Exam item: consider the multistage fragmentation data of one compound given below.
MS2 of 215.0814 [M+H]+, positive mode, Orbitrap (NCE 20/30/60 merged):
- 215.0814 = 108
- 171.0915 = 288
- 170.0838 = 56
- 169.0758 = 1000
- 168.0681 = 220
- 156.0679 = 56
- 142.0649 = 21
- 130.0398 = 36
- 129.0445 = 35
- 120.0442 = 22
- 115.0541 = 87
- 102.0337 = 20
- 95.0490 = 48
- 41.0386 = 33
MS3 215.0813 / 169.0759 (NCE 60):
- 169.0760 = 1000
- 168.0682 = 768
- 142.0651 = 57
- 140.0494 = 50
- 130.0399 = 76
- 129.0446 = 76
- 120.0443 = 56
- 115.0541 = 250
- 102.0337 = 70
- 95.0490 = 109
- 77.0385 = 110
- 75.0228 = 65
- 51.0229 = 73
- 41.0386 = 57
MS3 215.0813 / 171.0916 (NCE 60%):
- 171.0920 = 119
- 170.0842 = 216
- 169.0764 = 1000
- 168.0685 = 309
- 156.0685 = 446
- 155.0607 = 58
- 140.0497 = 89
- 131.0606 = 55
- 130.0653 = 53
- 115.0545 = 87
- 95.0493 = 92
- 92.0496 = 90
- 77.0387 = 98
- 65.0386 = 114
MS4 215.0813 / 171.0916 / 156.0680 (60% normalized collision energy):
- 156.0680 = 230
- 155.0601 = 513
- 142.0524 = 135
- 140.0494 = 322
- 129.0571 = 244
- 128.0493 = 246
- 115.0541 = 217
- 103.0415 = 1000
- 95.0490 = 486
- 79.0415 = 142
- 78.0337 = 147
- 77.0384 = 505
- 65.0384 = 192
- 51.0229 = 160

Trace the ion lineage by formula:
C12H11N2O2+, minus CH2O2 gives C11H9N2+
C12H11N2O2+, minus CO2 gives C11H11N2+, minus CH3 gives C10H8N2+
1. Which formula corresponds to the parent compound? C12H10N2O2
2. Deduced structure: O=C(O)c1nc2ccccc2nc1C1CC1
